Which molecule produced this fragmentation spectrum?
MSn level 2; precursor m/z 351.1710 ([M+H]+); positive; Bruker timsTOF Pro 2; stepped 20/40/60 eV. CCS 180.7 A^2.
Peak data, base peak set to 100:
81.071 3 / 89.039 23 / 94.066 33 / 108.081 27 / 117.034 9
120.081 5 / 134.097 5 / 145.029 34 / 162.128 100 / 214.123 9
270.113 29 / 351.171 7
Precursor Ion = C21H23N2O3+
Fragments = 270.113 C16H16NO3+, 162.128 C11H16N+, 145.029 C9H5O2+, 108.081 C7H10N+, 94.066 C6H8N+
Formula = C21H22N2O3
Name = 3-[2-(1-methyl-1H-pyrrol-2-yl)azepane-1-carbonyl]-1H-isochromen-1-one
Smiles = Cn1cccc1C1CCCCCN1C(=O)c1cc2ccccc2c(=O)o1
